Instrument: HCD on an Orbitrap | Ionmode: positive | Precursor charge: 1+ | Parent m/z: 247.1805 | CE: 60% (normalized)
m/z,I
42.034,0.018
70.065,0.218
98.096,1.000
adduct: [M+H]+
candidate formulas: C15H22N2O (0.0 ppm), C12H23FN2O2 (-4.6 ppm)
formula: C15H22N2O
class: Piperidinecarboxylic acids and derivatives
smiles: Cc1cccc(C)c1NC(=O)C1CCCCN1C
name: mepivacaine
